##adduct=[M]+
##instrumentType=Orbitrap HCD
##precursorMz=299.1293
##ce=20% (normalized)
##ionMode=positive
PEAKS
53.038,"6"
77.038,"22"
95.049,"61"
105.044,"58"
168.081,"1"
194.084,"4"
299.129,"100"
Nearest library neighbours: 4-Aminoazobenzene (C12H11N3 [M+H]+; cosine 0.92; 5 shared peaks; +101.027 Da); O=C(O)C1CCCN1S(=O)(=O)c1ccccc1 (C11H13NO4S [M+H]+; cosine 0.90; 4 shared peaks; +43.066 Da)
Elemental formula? C19H15N4+
Class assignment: Organoheterocyclic compounds > Azoles > Tetrazoles
Structure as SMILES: c1ccc(-c2nn(-c3ccccc3)[n+](-c3ccccc3)n2)cc1
Record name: Triphenyltetrazolium
